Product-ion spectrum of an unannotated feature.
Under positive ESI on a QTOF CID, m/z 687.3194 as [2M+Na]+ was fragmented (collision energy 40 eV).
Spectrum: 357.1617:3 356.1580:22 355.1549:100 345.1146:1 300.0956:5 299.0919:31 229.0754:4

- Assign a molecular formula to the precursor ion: C34H42F2N8NaO4+
- Which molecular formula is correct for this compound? C17H21FN4O2
- What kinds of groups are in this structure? lactam, aniline nitrogen, benzene ring, aryl fluoride
- Deduced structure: CC(C)(C)c1noc(CNc2cc(N3CCCC3=O)ccc2F)n1
